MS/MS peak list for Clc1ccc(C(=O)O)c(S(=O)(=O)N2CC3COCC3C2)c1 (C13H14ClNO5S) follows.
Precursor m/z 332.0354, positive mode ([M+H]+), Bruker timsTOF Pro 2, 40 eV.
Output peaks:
ABUNDANT: 97.065 [C6H9O+] 154.990 [C7H4ClO2+] 202.957 [C7H4ClO3S+] 218.951 [C7H4ClO4S+] 229.967 [C8H5ClNO3S+] | LESS ABUNDANT: 126.994 [C6H4ClO+]
CCS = 164.3
